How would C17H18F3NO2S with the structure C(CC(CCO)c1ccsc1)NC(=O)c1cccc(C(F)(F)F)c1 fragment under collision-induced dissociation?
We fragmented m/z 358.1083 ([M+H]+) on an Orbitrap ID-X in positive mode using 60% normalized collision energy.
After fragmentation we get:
- INTENSE (above 30% of base peak): 173.0206
- MODERATE (5-30%): 58.9947 67.0538 97.0102 105.0694 111.0259 117.0694 118.0773 123.0258 145.0256 149.0414 151.0572
- FAINT (below 5%): 44.9791 79.0539 91.0539 109.0102 115.0538 136.0339 163.0362
